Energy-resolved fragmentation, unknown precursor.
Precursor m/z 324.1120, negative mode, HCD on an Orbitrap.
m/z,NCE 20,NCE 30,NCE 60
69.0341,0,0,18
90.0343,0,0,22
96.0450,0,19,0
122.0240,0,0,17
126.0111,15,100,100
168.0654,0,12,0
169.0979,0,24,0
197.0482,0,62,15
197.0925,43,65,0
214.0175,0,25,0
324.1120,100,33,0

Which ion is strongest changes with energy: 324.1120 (C15H19ClN3O3-) at the low end, 126.0111 (C6H5ClN-) at the high end.
Adduct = [M-H]-
Formula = C15H20ClN3O3
Smiles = CC(C(=O)Nc1ccccc1Cl)N1CCC(O)(C(N)=O)CC1
